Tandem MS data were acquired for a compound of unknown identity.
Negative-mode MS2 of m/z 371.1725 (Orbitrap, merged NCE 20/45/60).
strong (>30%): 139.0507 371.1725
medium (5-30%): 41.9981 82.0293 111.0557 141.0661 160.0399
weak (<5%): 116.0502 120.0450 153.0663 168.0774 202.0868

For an [M-H]- ion, the uncharged species has mass 371.1725 + 1.0073 = 372.1798 Da.
Within 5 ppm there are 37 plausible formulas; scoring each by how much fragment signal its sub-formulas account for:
C19H24N4O4 +0.1 ppm, 100%
C12H24N10O2S -1.8 ppm, 100%
C14H25ClN8O2 +2.4 ppm, 100%
Fragment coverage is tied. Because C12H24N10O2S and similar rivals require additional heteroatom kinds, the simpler C19H24N4O4 is chosen (+0.1 ppm; RDBE 10).
Working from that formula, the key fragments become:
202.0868 C12H12NO2-, loss of C7H11N3O2
168.0774 C7H10N3O2-, loss of C12H13NO2
160.0399 C9H6NO2-, loss of C10H17N3O2
153.0663 C7H9N2O2-, loss of C12H14N2O2
141.0661 C6H9N2O2-, loss of C13H14N2O2
139.0507 C6H7N2O2-, loss of C13H16N2O2
120.0450 C7H6NO-, loss of C12H17N3O3
111.0557 C5H7N2O-, loss of C14H16N2O3
41.9981 CNO-, loss of C18H23N3O3; cyanate
Annotation: CC(C)C(NC(=O)c1ccccc1)C(=O)NCc1cc(=O)n(C)c(=O)n1C, C19H24N4O4
